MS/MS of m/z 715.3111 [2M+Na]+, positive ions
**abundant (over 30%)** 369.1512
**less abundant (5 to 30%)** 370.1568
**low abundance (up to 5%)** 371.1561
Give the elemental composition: C18H20F2N4O. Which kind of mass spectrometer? Bruker timsTOF Pro 2. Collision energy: 40 eV. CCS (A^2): 243.9.
